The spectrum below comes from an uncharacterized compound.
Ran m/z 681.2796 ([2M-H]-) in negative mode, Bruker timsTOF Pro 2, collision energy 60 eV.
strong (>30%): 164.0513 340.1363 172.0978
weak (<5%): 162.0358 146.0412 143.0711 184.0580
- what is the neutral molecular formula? C17H21F2NO4
- Enter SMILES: O=C(CCc1cccc(F)c1F)NCC(C(=O)O)C1CCOCC1
